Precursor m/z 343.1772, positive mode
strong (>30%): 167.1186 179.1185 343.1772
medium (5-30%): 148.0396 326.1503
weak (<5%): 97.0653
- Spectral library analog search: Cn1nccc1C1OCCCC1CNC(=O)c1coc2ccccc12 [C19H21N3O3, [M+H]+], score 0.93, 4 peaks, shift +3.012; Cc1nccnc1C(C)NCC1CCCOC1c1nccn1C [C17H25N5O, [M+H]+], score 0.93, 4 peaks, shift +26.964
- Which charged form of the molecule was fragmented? [M+H]+
- Neutral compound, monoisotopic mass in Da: 342.1692
- Neutral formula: C18H22N4O3
- Which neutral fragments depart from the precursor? H3N (ammonia) to 326.1503
- Hydrogen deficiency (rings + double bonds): 10
- Compound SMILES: Cn1nccc1C1OCCCC1CNC(=O)c1ccc(C(N)=O)cc1
- Proposed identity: N1-{[(2R,3S)-2-(1-methyl-1H-pyrazol-5-yl)oxan-3-yl]methyl}benzene-1,4-dicarboxamide
- MS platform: Bruker timsTOF Pro 2
- Which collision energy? 20 eV
- Collision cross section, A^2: 175.0
